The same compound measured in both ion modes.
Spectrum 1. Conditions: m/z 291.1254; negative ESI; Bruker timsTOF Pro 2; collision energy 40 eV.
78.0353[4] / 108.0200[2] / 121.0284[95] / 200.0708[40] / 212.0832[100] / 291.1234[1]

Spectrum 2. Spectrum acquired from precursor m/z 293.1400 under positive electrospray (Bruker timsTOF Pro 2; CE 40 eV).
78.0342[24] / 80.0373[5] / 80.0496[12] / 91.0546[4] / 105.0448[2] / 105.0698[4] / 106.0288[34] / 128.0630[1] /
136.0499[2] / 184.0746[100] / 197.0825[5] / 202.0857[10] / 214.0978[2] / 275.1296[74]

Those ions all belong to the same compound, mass 292.1327 from 291.1254 as [M-H]-, 292.1327 from 293.1400 as [M+H]+.
Formula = C17H16N4O
Fragments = from the [M-H]- precursor, 212.0832 C12H10N3O-, 200.0708 C10H8N4O-, 121.0284 C5H3N3O-, 78.0353 C5H4N-
Smiles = c1ncccc1C(=O)Nc1cc(CCc2ccccc2)n[nH]1
